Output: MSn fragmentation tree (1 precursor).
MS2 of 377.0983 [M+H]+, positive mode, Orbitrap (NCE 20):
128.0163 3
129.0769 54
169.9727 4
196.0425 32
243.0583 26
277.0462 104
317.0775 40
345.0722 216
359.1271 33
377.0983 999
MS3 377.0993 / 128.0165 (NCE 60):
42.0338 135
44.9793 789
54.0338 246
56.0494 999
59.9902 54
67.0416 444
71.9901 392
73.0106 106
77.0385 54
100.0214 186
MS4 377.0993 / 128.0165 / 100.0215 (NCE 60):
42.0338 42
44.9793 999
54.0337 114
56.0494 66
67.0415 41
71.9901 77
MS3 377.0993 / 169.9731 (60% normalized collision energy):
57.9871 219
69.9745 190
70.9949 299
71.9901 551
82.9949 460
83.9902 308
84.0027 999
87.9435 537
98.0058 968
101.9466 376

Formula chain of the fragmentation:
C18H21N2O3S2+, minus C12H17NO2 gives C6H4NOS2+
Formula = C18H20N2O3S2
Smiles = CCC(Sc1nc2c(c(=O)n1-c1ccc(C)cc1)SCC2)C(=O)OC
